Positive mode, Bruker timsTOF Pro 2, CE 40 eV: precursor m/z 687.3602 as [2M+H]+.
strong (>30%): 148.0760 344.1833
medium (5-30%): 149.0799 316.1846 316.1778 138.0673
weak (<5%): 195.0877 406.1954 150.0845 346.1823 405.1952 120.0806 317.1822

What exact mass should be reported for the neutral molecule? 343.1757. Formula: C16H21N7O2. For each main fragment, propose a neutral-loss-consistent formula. 344.1833 C16H22N7O2+; 148.0760 C9H10NO+. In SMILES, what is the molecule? c1cc(C(=O)N2CCN(C(=O)Cn3cnnn3)CC2)ccc1N(C)C.
